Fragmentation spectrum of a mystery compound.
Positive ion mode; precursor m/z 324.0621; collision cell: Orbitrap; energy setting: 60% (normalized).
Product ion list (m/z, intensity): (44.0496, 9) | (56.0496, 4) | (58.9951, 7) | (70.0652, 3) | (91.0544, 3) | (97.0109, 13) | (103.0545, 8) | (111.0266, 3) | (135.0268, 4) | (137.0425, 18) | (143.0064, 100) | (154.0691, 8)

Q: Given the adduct [M+H]+, what is the neutral mass? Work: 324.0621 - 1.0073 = 323.0548 Da.
Accurate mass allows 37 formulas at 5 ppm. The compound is C16H15ClFNOS (+0.4 ppm, 9 rings plus double bonds).
Breaking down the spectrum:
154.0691 C8H12NS+, loss of C8H4ClFO
143.0064 C7H5ClF+, loss of C9H11NOS
137.0425 C8H9S+, loss of C8H7ClFNO
135.0268 C8H7S+, loss of C8H9ClFNO
97.0109 C5H5S+, loss of C11H11ClFNO
56.0496 C3H6N+, loss of C13H10ClFOS
44.0496 C2H6N+, loss of C14H10ClFOS
Possible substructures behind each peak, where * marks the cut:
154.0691 *N1CCC(c2ccsc2)C1
143.0064 *Cc1c(F)cccc1Cl
137.0425 *CCC(C*)c1ccsc1
135.0268 *CCC(C*)c1ccsc1
The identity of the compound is O=C(Cc1c(F)cccc1Cl)N1CCC(c2ccsc2)C1, formula C16H15ClFNOS.
